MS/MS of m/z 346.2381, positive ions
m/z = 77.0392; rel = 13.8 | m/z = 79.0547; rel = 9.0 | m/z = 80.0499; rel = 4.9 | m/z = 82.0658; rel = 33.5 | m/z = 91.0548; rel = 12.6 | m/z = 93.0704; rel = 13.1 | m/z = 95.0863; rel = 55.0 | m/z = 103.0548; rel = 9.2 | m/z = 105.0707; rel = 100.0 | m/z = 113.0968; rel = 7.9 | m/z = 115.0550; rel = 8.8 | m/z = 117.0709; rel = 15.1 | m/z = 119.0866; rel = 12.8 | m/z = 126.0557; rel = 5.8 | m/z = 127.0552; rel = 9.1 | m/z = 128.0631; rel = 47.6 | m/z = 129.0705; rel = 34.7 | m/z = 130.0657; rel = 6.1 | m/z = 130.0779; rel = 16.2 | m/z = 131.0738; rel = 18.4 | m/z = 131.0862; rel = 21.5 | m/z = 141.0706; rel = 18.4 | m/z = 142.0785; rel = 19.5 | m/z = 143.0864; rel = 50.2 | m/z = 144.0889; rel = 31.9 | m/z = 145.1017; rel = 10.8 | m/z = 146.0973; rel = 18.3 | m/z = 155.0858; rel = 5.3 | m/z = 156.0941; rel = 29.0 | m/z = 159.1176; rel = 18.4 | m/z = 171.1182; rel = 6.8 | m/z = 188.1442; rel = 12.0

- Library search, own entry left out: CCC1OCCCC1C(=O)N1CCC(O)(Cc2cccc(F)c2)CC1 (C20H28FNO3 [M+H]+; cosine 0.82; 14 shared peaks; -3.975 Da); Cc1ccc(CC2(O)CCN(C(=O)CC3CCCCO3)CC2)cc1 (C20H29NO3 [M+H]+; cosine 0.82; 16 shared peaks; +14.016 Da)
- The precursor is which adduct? [M+H]+
- Neutral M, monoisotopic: 345.2304
- Which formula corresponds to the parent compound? C21H31NO3
- Can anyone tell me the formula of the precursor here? C21H32NO3+
- Assign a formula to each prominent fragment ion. 143.0864 C11H11+, 105.0707 C8H9+, 95.0863 C7H11+
- Please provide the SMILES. CCC1OCCCC1C(=O)N1CCC(O)(Cc2cccc(C)c2)CC1
- MS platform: Bruker timsTOF Pro 2
- Collision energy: 60 eV
- Collision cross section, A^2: 187.9
